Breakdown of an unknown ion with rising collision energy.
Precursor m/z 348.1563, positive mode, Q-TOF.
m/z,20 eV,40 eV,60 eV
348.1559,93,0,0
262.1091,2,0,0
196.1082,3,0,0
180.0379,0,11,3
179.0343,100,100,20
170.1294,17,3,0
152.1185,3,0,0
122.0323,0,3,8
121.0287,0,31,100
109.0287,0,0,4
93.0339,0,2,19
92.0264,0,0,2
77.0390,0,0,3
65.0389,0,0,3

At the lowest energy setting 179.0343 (C9H7O4+) is the base peak; at the highest, 121.0287 (C7H5O2+) is.
- Note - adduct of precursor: [M+H]+
- What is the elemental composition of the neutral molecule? C17H21N3O5
- Predicted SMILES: O=C(O)COc1ccc(C(=O)N2CCCC(N3CCNC3=O)C2)cc1
